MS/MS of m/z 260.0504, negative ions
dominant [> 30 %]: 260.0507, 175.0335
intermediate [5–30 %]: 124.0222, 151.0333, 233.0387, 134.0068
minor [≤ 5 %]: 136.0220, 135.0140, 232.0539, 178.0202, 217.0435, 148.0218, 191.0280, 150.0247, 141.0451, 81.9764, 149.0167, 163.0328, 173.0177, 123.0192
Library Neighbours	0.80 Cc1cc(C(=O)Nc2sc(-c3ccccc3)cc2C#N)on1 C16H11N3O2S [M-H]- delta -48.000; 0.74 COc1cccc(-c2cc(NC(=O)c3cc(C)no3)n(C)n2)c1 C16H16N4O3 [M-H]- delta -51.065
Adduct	[M-H]-
Neutral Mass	261.0572
Candidate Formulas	C12H11N3O2S (+1.8 ppm), C7H6F3N7O (-3.5 ppm), C10H16NO3PS (-4.5 ppm), C7H17FNO4PS (-8.9 ppm); 32 CHNOPSFCl formulas within 10 ppm
Formula	C12H11N3O2S
Precursor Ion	C12H10N3O2S-
Fragments	175.0335 C9H7N2S-, 151.0333 C7H7N2S-, 124.0222 C6H6NS-
Rdbe	9
Smiles	Cc1cc(C(=O)Nc2sc(C)c(C)c2C#N)on1
Instrument	Bruker timsTOF Pro 2
Collision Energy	20/40/60 eV combined
Ccs	160.1
